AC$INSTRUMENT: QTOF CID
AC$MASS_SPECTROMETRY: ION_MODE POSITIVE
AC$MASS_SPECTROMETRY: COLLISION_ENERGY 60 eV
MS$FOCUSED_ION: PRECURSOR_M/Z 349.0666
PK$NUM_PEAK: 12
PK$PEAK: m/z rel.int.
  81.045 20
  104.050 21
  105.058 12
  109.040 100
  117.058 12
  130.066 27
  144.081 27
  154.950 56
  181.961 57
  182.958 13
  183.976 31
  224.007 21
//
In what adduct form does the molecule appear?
[M+H]+
Give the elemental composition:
C15H17BrN4O
Putative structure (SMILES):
Cc1nc(C(=O)NC2CCN(c3ccccc3Br)C2)c[nH]1
State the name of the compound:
N-[1-(2-bromophenyl)pyrrolidin-3-yl]-2-methyl-1H-imidazole-4-carboxamide
